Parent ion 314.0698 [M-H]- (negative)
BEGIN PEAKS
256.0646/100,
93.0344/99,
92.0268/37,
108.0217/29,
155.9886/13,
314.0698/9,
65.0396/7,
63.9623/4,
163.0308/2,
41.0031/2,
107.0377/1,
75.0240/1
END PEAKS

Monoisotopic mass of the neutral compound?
315.0777
What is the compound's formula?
C13H17NO6S
Output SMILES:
CC1(NS(=O)(=O)c2ccc(OCC(=O)O)cc2)CCOC1
MS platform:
Orbitrap ID-X, MSn scans merged into one pseudo-MS2
Energy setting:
stepped or merged NCE 15/20/40/60
